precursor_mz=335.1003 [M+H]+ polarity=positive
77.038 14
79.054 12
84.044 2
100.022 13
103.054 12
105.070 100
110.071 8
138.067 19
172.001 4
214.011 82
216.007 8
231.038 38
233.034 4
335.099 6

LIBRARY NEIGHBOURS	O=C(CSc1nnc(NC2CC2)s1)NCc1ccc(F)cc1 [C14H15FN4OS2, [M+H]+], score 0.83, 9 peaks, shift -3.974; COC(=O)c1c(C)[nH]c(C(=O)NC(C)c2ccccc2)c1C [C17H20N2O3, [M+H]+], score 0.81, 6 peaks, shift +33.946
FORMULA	C15H18N4OS2
FRAGMENTS	231.038 C7H11N4OS2+, 214.011 C7H8N3OS2+, 105.070 C8H9+, 100.022 C4H6NS+, 77.038 C6H5+
DIAGNOSTIC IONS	77.038 = phenyl
SMILES	CC(NC(=O)CSc1nnc(NC2CC2)s1)c1ccccc1
INSTRUMENT	Bruker timsTOF Pro 2
COLLISION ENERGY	stepped 20/40/60 eV
CCS	183.2
